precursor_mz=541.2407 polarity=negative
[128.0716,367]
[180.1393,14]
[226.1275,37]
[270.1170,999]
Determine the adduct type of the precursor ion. [2M-H]-. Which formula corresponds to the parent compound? C13H21NO3S. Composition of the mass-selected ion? C26H41N2O6S2-. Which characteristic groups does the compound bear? carboxylic acid; amide; thioether; piperidine. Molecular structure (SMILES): O=C(O)C1CCCCN1C(=O)CC1CCSCC1. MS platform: Bruker timsTOF Pro 2. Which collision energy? 40 eV. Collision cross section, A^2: 228.9.
